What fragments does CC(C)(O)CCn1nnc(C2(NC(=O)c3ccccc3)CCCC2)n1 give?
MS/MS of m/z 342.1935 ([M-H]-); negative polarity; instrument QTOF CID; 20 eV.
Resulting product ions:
127.089: 100, 187.099: 5, 256.121: 40, 342.196: 31
CCS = 183.8
